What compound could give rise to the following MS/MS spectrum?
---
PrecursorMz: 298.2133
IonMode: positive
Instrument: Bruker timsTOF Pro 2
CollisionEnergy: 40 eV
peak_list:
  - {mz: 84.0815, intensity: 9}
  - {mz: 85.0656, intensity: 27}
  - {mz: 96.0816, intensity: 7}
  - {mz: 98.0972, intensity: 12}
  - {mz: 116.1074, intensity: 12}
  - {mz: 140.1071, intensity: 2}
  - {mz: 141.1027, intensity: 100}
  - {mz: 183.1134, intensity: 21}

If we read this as [M+H]+, the neutral should be 298.2133 - 1.0073 = 297.2060 Da.
Searched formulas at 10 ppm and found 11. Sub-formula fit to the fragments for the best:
C8H27N9OS +0.3 ppm, 43%
C15H27N3O3 +2.6 ppm, 100%
C13H24FN7 -5.7 ppm, 89%
C8H24FN9O2 +7.8 ppm, 43%
m/z 183.1134 fits C9H15N2O2+ from C15H27N3O3 but has no sub-formula in C13H24FN7.
Going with C15H27N3O3 here - most fragments fit it, +2.6 ppm off, RDBE 4.
Main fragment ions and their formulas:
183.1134 C9H15N2O2+, loss of C6H13NO
141.1027 C7H13N2O+, loss of C8H15NO2
116.1074 C6H14NO+, loss of C9H14N2O2
98.0972 C6H12N+, loss of C9H16N2O3
85.0656 C5H9O+, loss of C10H19N3O2
Substructure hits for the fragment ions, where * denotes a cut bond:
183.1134 *C(=O)NCC1CCCN(C(C)=O)C1
116.1074 *N(C)C1CC(OC)C1
98.0972 *CC1CCCN(*)C1
85.0656 *C1CC(OC)C1
Everything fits COC1CC(N(C)C(=O)NCC2CCCN(C(C)=O)C2)C1, a C15H27N3O3 molecule.
